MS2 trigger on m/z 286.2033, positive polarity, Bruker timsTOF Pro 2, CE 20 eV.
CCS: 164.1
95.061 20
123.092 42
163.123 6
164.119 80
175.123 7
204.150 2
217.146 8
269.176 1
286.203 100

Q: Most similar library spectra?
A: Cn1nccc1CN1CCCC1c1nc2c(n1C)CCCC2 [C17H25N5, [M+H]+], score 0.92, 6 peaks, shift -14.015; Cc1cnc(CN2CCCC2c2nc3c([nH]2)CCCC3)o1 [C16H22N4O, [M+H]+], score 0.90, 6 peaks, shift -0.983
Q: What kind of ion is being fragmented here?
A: [M+H]+
Q: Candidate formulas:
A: C13H24FN5O (-1.6 ppm), C16H23N5 (+2.4 ppm), C13H27N5S (-9.4 ppm); 6 CHNOPSFCl formulas within 10 ppm
Q: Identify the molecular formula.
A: C16H23N5
Q: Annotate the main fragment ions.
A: 164.119 C9H14N3+; 123.092 C7H11N2+; 95.061 C5H7N2+
Q: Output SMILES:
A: n1c(C2CCCN2Cc2ccnn2C)[nH]c2c1CCCC2
